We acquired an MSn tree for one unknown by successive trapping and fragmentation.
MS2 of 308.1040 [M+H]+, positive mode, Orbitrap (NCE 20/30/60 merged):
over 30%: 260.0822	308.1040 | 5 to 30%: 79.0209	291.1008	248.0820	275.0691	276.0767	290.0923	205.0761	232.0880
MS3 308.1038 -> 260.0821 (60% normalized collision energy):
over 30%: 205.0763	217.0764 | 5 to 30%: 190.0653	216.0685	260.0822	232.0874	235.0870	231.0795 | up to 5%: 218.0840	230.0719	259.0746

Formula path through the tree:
C17H14N3O3+ -(CH4O2)-> C16H10N3O+
1. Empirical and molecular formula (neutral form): C17H13N3O3
2. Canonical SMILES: COc1ccc2[nH]c(O)c(-c3[nH]c4ccccc4c3N=O)c2c1
